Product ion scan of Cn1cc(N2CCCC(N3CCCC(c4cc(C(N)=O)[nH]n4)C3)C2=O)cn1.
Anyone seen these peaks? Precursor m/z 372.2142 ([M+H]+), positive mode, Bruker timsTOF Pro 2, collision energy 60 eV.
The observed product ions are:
abundant (above 30% of base peak) at m/z 150.1029.
less abundant (5-30%) at m/z 230.1294, 108.0557, 91.0542, 148.0864.
low abundance (below 5%) at m/z 178.0977, 77.0387, 105.0700.
